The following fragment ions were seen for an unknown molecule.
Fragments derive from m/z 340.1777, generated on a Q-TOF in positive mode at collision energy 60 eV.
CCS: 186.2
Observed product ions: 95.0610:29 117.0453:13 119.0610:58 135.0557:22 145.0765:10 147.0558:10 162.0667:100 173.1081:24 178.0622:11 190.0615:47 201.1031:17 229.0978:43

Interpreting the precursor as [M+H]+ gives M = 340.1777 - 1.0073, i.e. 339.1704 Da.
We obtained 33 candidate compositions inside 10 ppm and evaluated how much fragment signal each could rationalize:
C15H22FN5O3 -0.7 ppm, 89%
C16H26N3O3P -2.2 ppm, 89%
C18H21N5O2 +2.6 ppm, 100%
C13H22ClN9 +5.2 ppm, 97%
Fragment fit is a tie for C18H21N5O2 and C13H22ClN9. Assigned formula C18H21N5O2 (+2.6 ppm, RDBE 11).
How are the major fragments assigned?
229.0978 C13H13N2O2+, loss of C5H9N3
201.1031 C12H13N2O+, loss of C6H9N3O
190.0615 C9H8N3O2+, loss of C9H14N2
173.1081 C11H13N2+, loss of C7H9N3O2
162.0667 C8H8N3O+, loss of C10H14N2O
135.0557 C7H7N2O+, loss of C11H15N3O
119.0610 C7H7N2+, loss of C11H15N3O2
117.0453 C7H5N2+, loss of C11H17N3O2
95.0610 C5H7N2+, loss of C13H15N3O2
Correct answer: Cc1ccc(C(=O)Nc2cc(C(N)=O)ccc2N2CCCCC2)nn1 with formula C18H21N5O2
